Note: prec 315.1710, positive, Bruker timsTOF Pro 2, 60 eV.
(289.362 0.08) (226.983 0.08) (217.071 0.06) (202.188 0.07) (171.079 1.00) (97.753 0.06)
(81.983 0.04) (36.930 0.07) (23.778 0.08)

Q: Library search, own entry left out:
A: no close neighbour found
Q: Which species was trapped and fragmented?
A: [M+H]+
Q: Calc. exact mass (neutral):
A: 314.1630
Q: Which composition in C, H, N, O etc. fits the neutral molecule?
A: C18H22N2O3
Q: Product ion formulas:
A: 171.079 C12H11O+
Q: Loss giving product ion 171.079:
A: C6H12N2O2
Q: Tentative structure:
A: CC(C)(CNC(=O)Cc1coc2cc3c(cc12)CCC3)C(N)=O
